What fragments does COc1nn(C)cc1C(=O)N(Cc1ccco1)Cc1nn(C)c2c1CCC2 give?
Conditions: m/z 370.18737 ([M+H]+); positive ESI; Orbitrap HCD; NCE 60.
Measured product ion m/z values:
MZ | rel. int. [%] | assignment
:-: | :-: | :-:
42.03360 | 2.0 | 
53.03826 | 9.5 | C4H5+
67.05380 | 6.6 | 
81.03302 | 68.9 | C5H5O+
94.06462 | 3.6 | C6H8N+
95.04866 | 3.0 | C6H7O+
135.09117 | 100.0 | C8H11N2+
139.04967 | 25.2 | C6H7N2O2+
193.09668 | 2.2 | 
215.11760 | 4.4 | C13H15N2O+
